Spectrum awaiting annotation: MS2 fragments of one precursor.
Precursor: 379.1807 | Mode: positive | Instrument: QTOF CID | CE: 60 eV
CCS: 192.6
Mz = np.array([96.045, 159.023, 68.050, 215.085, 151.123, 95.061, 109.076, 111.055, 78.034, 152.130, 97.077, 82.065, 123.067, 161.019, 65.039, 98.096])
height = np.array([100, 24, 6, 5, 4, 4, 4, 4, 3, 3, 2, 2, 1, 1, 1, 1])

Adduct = [M+H]+
Formula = C18H26N4O3S
Groups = sulfonamide; pyridine; pyrrolidine; pyrazole
Smiles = Cc1nn(CC(C)C)c(C)c1S(=O)(=O)N1CCC(Oc2cccnc2)C1
